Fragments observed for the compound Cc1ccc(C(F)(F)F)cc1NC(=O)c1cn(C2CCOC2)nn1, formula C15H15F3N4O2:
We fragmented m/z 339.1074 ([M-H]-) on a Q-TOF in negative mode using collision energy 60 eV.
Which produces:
ions = [(154.0473, 1.00, "C8H6F2N-"), (157.0339, 0.03), (158.0413, 0.06), (174.0538, 0.11, "C8H7F3N-"), (177.0380, 0.04), (178.0451, 0.04), (178.0513, 0.04), (180.0257, 0.04), (184.0400, 0.03), (197.0458, 0.19, "C10H5N4O-"), (205.0194, 0.02), (219.0368, 0.06), (225.0273, 0.03)]
Collision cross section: 182.7
